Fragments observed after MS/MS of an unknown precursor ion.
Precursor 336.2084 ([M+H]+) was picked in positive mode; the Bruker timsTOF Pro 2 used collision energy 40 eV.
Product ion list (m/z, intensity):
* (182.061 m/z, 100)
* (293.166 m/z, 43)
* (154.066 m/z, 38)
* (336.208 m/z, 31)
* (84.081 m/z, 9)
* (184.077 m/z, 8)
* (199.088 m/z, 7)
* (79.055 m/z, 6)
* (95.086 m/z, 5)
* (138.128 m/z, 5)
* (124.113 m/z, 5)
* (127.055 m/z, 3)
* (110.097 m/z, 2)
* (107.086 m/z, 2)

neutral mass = 335.1998
precursor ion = C21H26N3O+
fragments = 293.166 C19H21N2O+, 199.088 C12H11N2O+, 184.077 C12H10NO+, 182.061 C12H8NO+, 154.066 C11H8N+, 95.086 C7H11+, 84.081 C5H10N+, 79.055 C6H7+
formula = C21H25N3O
rdbe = 11
groups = amide; tertiary amine; benzene ring; pyridine; pyrrolidine
smiles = c1(-c2ccccc2)cncc(C(=O)N2CCCC2C2CCCN2C)c1
